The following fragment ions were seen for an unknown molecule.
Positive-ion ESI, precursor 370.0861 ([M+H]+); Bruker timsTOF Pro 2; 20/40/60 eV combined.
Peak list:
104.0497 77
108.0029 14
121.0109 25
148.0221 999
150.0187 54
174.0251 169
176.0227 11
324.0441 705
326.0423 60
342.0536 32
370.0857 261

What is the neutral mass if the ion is [M+H]+? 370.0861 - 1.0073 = 369.0788 Da.
Accurate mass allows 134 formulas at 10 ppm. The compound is C18H15N3O4S (+1.3 ppm, 13 rings plus double bonds).
Here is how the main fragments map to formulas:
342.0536 C16H12N3O4S+, loss of ethylene (C2H4)
324.0441 C16H10N3O3S+, loss of ethanol (C2H6O)
148.0221 C8H6NS+, loss of C10H10N2O4
Portions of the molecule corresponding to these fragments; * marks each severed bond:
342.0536 *OC(=O)c1c(C)oc2ncn(Cc3nc4ccccc4s3)c(=O)c12
324.0441 *C(=O)c1c(C)oc2ncn(Cc3nc4ccccc4s3)c(=O)c12
148.0221 *Cc1nc2ccccc2s1
In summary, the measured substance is CCOC(=O)c1c(C)oc2ncn(Cc3nc4ccccc4s3)c(=O)c12, of composition C18H15N3O4S.
